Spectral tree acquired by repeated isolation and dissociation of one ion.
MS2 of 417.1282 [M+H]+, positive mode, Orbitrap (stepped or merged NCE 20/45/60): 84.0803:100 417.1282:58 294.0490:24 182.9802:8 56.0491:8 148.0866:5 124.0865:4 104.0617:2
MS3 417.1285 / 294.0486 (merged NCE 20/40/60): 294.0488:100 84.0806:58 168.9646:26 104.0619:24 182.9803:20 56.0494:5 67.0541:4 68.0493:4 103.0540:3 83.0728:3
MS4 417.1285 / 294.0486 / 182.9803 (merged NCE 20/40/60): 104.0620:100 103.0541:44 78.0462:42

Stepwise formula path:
C20H26BrN4O+, minus C6H9N3 gives C14H17BrNO+, minus C6H9NO gives C8H8Br+
Formula	C20H25BrN4O
Name	3-(2-bromophenyl)-1-{3-[methyl(5-methylpyrimidin-2-yl)amino]piperidin-1-yl}propan-1-one
Smiles	Cc1cnc(N(C)C2CCCN(C(=O)CCc3ccccc3Br)C2)nc1
